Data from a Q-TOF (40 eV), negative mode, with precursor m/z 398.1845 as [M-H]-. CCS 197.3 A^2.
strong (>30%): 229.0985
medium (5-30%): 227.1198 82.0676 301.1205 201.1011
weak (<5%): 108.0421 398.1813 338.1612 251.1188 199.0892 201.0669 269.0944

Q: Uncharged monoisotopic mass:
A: 399.1907
Q: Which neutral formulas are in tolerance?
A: C20H25N5O4 (+2.8 ppm), C12H30ClN9O2S (-3.5 ppm), C20H30FNO4S (+9.6 ppm); 79 CHNOPSFCl formulas within 10 ppm
Q: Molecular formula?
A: C20H25N5O4
Q: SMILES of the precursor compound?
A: COC(=O)C1CCCCN1C(=O)c1cccc(NC(=O)CCc2cn(C)nn2)c1
